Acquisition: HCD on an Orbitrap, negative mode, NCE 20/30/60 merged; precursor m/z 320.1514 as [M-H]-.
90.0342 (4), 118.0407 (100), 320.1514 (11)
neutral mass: 321.1590
formula: C18H19N5O
fragments: 118.0407 C6H4N3-
smiles: c1ccc(C(CC)=NNC(=O)CCn2nnc3ccccc32)cc1
